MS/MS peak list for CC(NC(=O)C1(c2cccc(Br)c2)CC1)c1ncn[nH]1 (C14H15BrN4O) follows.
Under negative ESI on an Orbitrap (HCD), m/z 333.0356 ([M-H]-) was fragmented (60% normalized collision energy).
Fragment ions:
```
mz: 41.998; y: 356; assignment: CNO-
mz: 50.003; y: 57; assignment: C3N-
mz: 68.025; y: 30; assignment: C2H2N3-
mz: 78.919; y: 121; assignment: Br-
mz: 91.030; y: 214
mz: 92.038; y: 39
mz: 94.041; y: 685; assignment: C4H4N3-
mz: 103.030; y: 63
mz: 132.057; y: 1000
```
